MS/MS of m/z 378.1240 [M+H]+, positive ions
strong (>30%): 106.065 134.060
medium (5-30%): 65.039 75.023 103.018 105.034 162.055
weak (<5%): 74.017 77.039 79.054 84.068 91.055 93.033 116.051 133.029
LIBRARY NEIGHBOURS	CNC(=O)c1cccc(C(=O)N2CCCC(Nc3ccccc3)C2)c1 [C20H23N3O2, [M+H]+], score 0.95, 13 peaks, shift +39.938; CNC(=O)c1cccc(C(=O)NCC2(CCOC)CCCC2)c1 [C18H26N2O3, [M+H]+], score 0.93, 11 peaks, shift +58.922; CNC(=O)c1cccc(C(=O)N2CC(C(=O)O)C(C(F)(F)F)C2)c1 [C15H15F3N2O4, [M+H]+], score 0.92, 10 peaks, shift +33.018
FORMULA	C16H19N5O4S
NAME	N-methyl-3-[4-(1H-pyrazole-3-sulfonyl)piperazine-1-carbonyl]benzamide
SMILES	O=C(c1cccc(C(=O)NC)c1)N1CCN(S(=O)(=O)c2cc[nH]n2)CC1
INSTRUMENT	Bruker timsTOF Pro 2
COLLISION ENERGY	60 eV
CCS	180.4
